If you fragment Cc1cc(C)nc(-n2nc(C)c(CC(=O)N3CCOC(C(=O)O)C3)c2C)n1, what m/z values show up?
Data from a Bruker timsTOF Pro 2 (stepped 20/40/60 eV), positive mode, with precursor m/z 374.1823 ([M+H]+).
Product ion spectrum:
Large (>30%): 215.130 [C12H15N4+]	374.184 [C18H24N5O4+]. Medium (5-30%): 174.103 [C10H12N3+]	243.125 [C13H15N4O+]. Small (<5%): 107.061 [C6H7N2+]	188.119	198.103 [C12H12N3+]	346.188 [C17H24N5O3+].
CCS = 191.9
